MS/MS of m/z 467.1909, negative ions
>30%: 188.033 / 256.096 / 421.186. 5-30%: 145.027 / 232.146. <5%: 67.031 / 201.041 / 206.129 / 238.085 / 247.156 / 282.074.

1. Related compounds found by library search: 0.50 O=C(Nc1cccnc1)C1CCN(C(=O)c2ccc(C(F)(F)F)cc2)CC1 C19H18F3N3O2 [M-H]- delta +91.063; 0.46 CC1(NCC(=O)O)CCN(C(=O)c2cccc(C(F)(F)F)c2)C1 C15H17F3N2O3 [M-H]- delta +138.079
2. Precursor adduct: [M+HCOO]-
3. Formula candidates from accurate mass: C21H25F3N4O2 (-0.6 ppm), C18H26N6O6 (+3.1 ppm), C26H27FO4 (+8.0 ppm); 134 CHNOPSFCl formulas within 10 ppm
4. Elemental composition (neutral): C21H25F3N4O2
5. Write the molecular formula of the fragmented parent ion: C22H26F3N4O4-
6. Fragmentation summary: 421.186 C21H24F3N4O2-; 256.096 C13H13F3NO-; 232.146 C13H18N3O-; 188.033 C8H5F3NO-; 145.027 C7H4F3-
7. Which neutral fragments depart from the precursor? CH2O2 (formic acid from the adduct) to 421.186
8. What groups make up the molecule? amide, benzene ring, piperidine, pyrazole, trifluoromethyl
9. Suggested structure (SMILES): CC(CNC(=O)C1CCN(C(=O)c2ccc(C(F)(F)F)cc2)CC1)Cn1cccn1
10. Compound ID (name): N-[2-methyl-3-(1H-pyrazol-1-yl)propyl]-1-[4-(trifluoromethyl)benzoyl]piperidine-4-carboxamide
11. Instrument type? Bruker timsTOF Pro 2
12. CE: 40 eV
13. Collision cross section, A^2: 215.2
